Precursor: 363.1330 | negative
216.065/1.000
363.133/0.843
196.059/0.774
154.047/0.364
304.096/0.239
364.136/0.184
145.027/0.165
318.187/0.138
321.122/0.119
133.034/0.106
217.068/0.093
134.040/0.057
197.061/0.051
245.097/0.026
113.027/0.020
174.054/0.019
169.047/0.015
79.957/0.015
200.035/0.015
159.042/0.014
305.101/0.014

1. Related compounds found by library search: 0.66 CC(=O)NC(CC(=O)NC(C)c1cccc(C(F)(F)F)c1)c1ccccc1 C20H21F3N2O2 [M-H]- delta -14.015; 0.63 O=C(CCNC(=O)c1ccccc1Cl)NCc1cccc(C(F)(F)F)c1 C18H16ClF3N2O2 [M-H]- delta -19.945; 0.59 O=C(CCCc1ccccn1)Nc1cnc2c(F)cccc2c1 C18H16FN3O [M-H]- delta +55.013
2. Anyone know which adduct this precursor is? [M-H]-
3. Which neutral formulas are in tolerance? C21H23ClF2O (-0.7 ppm), C19H19F3N2O2 (+1.1 ppm), C15H26FN2O3PS (+4.7 ppm), C19H25ClN2OS (+7.3 ppm), C24H19F3 (-9.9 ppm); 94 CHNOPSFCl formulas within 10 ppm
4. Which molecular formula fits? C19H19F3N2O2
5. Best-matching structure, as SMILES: CC(=O)NC(CC(=O)NCc1ccc(C(F)(F)F)cc1)c1ccccc1
6. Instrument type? Bruker timsTOF Pro 2
7. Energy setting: 20/40/60 eV combined
8. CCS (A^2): 185.9
